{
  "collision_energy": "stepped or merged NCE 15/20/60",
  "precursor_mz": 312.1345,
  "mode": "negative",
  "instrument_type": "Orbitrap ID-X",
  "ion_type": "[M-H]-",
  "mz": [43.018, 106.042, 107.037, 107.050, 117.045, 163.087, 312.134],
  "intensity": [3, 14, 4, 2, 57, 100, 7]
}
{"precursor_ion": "C17H18N3O3-", "fragments": "163.087 C9H11N2O-; 117.045 C7H5N2-; 107.037 C6H5NO-; 43.018 C2H3O-", "formula": "C17H19N3O3", "groups": "methoxy; urea; benzene ring", "smiles": "CCOc1ccccc1C=NNC(=O)Nc1ccc(OC)cc1"}
